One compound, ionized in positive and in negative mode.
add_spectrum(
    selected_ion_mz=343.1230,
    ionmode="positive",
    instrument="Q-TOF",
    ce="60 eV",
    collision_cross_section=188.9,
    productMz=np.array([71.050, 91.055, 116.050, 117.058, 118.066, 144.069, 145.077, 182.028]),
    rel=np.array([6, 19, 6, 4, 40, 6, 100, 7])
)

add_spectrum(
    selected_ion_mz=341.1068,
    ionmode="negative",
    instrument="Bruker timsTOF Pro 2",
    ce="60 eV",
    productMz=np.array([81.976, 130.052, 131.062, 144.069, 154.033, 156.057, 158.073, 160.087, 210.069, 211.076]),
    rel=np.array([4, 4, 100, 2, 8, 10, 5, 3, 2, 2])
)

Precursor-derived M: 342.1157 from 343.1230 as [M+H]+; 342.1141 from 341.1068 as [M-H]-.
FORMULA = C17H18N4O2S
FRAGMENTS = from the [M-H]- precursor, 158.073 C9H8N3-, 156.057 C9H6N3-, 154.033 C7H8NOS-, 131.062 C8H7N2-, 130.052 C8H6N2-
SMILES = Cc1ccc2[nH]c(CNC(=O)c3csc(C4CCCO4)n3)nc2c1
NAME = N-[(5-methyl-1H-1,3-benzodiazol-2-yl)methyl]-2-(oxolan-2-yl)-1,3-thiazole-4-carboxamide
